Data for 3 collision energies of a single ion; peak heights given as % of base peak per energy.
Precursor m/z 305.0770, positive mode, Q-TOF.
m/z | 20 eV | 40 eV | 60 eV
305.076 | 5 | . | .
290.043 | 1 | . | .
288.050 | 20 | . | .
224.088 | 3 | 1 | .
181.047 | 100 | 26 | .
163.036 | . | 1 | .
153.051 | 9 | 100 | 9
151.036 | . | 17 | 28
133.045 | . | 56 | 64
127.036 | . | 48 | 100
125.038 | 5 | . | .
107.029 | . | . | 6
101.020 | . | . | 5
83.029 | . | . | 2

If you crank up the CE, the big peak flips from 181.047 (C10H7F2O+) to 127.036 (C7H5F2+).
ADDUCT: [M+H]+
FORMULA: C12H14F2N2O3S
SMILES: NS(=O)(=O)CCNC(=O)C1CC1c1cc(F)ccc1F
NAME: 2-(2,5-difluorophenyl)-N-(2-sulfamoylethyl)cyclopropane-1-carboxamide
